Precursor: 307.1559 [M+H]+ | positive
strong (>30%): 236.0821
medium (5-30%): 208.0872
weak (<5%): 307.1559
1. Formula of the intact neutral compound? C18H18N4O
2. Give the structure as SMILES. O=C(Cn1c(-c2ccccn2)nc2ccccc21)N1CCCC1
3. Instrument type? Orbitrap ID-X
4. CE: NCE 20
